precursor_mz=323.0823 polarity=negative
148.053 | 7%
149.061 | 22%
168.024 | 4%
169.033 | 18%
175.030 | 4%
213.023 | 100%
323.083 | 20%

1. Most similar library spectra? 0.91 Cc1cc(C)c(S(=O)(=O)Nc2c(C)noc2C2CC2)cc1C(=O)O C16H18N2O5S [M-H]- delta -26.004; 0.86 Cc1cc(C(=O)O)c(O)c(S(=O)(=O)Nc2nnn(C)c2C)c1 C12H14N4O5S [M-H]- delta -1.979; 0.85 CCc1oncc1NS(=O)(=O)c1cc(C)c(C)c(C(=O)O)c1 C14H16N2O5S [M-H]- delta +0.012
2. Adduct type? [M-H]-
3. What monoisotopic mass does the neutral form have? 324.0892
4. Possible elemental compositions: C13H16N4O4S (+1.1 ppm), C12H14FN6O2P (-1.3 ppm), C12H18ClFN2O5 (+2.3 ppm), C14H17FN4S2 (+5.3 ppm), C11H13FN8OS (-6.6 ppm); 71 CHNOPSFCl formulas within 10 ppm
5. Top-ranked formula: C13H16N4O4S
6. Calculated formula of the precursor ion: C13H15N4O4S-
7. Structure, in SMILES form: Cc1cc(C)c(S(=O)(=O)Nc2nnn(C)c2C)cc1C(=O)O
8. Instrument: Bruker timsTOF Pro 2
9. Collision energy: 20 eV
10. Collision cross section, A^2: 164.7
